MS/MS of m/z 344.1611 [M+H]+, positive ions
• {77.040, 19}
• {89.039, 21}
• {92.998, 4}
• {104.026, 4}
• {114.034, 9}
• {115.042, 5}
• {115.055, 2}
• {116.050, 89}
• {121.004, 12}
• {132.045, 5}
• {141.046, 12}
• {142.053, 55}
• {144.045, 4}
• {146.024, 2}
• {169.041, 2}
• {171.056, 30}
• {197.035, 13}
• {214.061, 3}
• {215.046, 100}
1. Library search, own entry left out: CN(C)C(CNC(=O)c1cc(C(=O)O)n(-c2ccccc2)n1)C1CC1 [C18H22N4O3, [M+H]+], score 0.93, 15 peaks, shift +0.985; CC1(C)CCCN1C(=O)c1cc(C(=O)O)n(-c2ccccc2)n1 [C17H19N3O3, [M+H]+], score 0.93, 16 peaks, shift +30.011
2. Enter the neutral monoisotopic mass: 343.1532
3. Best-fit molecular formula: C18H21N3O4
4. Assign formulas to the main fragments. 215.046 C11H7N2O3+, 197.035 C11H5N2O2+, 171.056 C10H7N2O+, 142.053 C9H6N2+, 77.040 C6H5+
5. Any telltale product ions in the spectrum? 77.040 = phenyl
6. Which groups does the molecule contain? carboxylic acid, amide, benzene ring, morpholine, pyrazole
7. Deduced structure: CCCC1CN(C(=O)c2cc(C(=O)O)n(-c3ccccc3)n2)CCO1
8. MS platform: Bruker timsTOF Pro 2
9. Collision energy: 60 eV
10. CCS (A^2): 184.9
